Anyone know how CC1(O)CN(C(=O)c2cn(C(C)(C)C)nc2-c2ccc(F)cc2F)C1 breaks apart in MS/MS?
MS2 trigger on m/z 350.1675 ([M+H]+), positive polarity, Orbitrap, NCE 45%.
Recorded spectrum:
strong (>30%): 207.0365 [C10H5F2N2O+]
medium (5-30%): 294.1053 [C14H14F2N3O2+] 70.0650 [C4H8N+]
weak (<5%): 201.0659 [C11H9N2O2+] 88.0756 [C4H10NO+]
